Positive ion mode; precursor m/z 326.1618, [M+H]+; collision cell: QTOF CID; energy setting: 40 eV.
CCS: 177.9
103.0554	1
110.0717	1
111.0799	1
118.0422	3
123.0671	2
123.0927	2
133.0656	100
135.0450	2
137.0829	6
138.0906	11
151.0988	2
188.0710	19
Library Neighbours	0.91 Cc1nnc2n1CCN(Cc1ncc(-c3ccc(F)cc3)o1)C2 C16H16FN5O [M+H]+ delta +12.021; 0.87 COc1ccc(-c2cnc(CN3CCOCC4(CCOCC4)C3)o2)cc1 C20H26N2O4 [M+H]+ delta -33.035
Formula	C17H19N5O2
Precursor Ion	C17H20N5O2+
Fragments	188.0710 C11H10NO2+, 137.0829 C6H9N4+
Rdbe	11
Smiles	COc1ccc(-c2cnc(CN3CCn4c(C)nnc4C3)o2)cc1
